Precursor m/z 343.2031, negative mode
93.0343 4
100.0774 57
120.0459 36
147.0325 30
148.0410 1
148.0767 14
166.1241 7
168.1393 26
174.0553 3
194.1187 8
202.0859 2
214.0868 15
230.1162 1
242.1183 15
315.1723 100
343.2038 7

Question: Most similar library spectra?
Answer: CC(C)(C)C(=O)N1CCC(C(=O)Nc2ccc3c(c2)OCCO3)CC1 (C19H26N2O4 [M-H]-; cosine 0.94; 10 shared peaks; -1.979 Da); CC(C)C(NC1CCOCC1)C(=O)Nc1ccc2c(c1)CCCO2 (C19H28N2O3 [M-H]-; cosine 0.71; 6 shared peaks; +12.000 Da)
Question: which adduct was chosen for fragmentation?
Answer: [M-H]-
Question: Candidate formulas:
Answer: C20H28N2O3 (+1.1 ppm), C14H29N6O2P (+4.1 ppm), C20H28F4 (-6.8 ppm); 26 CHNOPSFCl formulas within 10 ppm
Question: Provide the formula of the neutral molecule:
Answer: C20H28N2O3
Question: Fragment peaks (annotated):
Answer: 315.1723 C18H23N2O3-, 120.0459 C7H6NO-, 100.0774 C5H10NO-
Question: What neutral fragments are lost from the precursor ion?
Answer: C2H4 (ethylene) to 315.1723
Question: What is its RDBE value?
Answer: 8
Question: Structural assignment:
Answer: CC(C)(C)C(=O)N1CCC(C(=O)Nc2ccc3c(c2)CCCO3)CC1
Question: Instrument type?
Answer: Bruker timsTOF Pro 2
Question: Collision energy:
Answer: 40 eV
Question: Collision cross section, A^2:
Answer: 198.2
